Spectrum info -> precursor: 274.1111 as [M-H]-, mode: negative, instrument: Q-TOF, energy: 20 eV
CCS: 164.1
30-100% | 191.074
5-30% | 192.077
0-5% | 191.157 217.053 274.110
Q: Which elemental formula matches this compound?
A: C13H14FN5O
Q: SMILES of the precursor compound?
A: C=CCNC(=O)NCc1nc(-c2ccc(F)cc2)n[nH]1
Q: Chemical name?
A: 1-{[3-(4-fluorophenyl)-1H-1,2,4-triazol-5-yl]methyl}-3-(prop-2-en-1-yl)urea
